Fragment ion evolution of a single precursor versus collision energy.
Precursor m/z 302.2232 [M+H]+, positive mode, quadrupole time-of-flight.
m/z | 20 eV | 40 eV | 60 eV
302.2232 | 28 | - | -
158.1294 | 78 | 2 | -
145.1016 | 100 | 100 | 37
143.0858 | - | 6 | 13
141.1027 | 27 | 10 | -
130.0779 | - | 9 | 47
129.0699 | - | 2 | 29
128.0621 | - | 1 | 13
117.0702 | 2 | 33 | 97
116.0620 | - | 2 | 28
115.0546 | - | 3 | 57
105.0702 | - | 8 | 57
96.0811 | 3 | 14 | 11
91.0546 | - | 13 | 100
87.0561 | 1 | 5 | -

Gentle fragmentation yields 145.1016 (C11H13+) as the main ion, while stronger fragmentation makes 91.0546 (C7H7+) the main ion.
Fragments: 158.1294 C7H16N3O+; 145.1016 C11H13+; 143.0858 C11H11+; 141.1027 C7H13N2O+; 130.0779 C10H10+; 129.0699 C10H9+; 128.0621 C10H8+; 117.0702 C9H9+
Formula: C18H27N3O
Smiles: NC(=O)CN1CCC(NC2CCCCc3ccccc32)CC1
